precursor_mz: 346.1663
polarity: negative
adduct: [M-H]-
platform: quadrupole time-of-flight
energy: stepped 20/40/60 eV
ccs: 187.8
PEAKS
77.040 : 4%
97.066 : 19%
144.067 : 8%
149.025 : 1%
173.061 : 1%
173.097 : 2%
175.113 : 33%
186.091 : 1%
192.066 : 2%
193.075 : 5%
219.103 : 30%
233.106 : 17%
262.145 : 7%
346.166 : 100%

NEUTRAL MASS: 347.1733
FORMULA: C19H25NO5
SMILES: O(C1CCCC1)C(C(=O)N1CCOC(CC(=O)O)C1)c1ccccc1
